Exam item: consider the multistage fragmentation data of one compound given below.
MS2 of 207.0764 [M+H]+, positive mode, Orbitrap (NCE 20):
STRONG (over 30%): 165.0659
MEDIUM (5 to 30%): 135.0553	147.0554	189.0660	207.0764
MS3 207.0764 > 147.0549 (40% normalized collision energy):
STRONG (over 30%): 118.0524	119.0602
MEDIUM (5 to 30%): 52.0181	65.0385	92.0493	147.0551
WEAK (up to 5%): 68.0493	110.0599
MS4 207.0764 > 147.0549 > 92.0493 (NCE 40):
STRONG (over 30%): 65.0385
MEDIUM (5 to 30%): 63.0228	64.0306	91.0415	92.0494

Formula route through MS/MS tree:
C10H11N2O3+ -(C2H4O2)-> C8H7N2O+ -(C2HNO)-> C6H6N+
{"formula": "C10H10N2O3", "name": "4-oxo-2,3,4,5-tetrahydro-1H-1,5-benzodiazepine-7-carboxylic acid", "smiles": "O=C1CCNc2ccc(C(=O)O)cc2N1"}
